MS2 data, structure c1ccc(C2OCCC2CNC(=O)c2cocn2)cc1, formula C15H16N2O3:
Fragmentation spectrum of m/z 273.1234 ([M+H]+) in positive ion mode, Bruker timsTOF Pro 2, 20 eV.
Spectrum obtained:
161.0961 14.6
143.0859 44.5
131.0868 3.3
128.0626 5.7
125.0349 100.0
117.0688 3.3
113.0358 12.1
96.0085 46.3
